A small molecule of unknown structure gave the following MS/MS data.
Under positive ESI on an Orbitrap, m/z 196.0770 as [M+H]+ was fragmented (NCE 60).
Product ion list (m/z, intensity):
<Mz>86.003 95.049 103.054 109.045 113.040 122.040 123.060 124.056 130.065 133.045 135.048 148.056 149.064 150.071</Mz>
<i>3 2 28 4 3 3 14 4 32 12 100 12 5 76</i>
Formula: C10H10FNO2
Groups: carboxylic acid, aniline nitrogen, benzene ring, aryl fluoride
Smiles: N1CCC(C(=O)O)c2ccc(F)cc21
